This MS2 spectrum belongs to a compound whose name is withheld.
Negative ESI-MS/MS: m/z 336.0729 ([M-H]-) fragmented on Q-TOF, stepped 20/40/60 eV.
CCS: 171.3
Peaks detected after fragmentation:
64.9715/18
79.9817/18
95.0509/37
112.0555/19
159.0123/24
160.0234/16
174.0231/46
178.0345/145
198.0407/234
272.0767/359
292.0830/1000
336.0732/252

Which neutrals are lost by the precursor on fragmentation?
CO2 (carbon dioxide) to 292.0830
What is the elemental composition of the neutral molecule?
C13H17F2NO5S
Functional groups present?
carboxylic acid, sulfonamide, furan
2D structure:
Cc1oc(C)c(S(=O)(=O)NCC2CCCC2(F)F)c1C(=O)O
